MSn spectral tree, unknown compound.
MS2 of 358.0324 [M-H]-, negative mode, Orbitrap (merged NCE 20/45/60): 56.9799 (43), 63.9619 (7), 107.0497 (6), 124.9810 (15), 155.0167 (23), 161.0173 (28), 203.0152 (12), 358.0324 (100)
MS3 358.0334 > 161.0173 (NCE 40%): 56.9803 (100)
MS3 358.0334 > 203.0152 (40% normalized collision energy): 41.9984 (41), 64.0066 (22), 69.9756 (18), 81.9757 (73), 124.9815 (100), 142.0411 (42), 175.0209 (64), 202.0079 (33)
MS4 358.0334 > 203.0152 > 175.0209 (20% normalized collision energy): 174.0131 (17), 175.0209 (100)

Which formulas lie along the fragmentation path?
C16H12N3O3S2- -(C8H7NO3S)-> C8H5N2S-
- What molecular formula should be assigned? C16H13N3O3S2
- SMILES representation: Cc1ccc(S(=O)(=O)NC(=O)c2csc(-c3ccccn3)n2)cc1
